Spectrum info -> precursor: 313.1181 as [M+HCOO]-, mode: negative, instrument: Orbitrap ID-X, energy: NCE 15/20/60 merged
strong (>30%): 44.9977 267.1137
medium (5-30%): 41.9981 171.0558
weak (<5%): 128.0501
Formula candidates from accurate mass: C8H20N4O4S (-2.3 ppm), C10H21ClN2O4 (+3.4 ppm), C9H21N2O5P (+4.1 ppm), C16H16N2O2 (-4.8 ppm); 10 CHNOPSFCl formulas within 5 ppm. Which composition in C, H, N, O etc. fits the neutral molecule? C16H16N2O2. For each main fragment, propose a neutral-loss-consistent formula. 267.1137 C16H15N2O2-; 171.0558 C10H7N2O-; 41.9981 CNO-. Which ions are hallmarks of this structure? 41.9981 = cyanate. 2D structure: O=C(NC1C=CC(CO)C1)c1cccc2cnccc12.
